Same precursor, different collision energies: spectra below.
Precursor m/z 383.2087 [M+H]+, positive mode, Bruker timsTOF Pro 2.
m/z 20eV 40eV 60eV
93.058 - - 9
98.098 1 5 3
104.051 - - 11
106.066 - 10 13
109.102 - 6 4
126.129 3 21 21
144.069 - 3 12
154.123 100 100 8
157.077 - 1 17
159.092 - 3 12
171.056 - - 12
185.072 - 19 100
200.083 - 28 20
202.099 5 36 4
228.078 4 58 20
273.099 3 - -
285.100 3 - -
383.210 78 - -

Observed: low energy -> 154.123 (C9H16NO+) base peak; high energy -> 185.072 (C11H9N2O+) base peak.
FRAGMENTS	228.078 C12H10N3O2+; 202.099 C11H12N3O+; 200.083 C11H10N3O+; 185.072 C11H9N2O+; 171.056 C10H7N2O+; 159.092 C10H11N2+; 157.077 C10H9N2+; 154.123 C9H16NO+
FORMULA	C21H26N4O3
SMILES	Cc1cc(Oc2ncccn2)ccc1NC(=O)C(=O)N1CC(C)CCCC1C
